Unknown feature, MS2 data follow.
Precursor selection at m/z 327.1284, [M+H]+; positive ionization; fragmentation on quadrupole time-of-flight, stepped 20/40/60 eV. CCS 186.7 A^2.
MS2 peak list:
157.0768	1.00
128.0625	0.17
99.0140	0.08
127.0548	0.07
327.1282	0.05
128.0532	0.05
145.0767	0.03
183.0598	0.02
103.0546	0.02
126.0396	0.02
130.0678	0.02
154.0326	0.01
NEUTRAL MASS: 326.1201
FRAGMENTS: 157.0768 C10H9N2+, 128.0532 C6H10NS+, 99.0140 C4H5NS+
FORMULA: C17H18N4OS
RDBE: 11
GROUPS: amide, benzene ring, pyrazole, thiazole
SMILES: CCCc1ncc(C(=O)NCc2ccc(-c3ccn[nH]3)cc2)s1
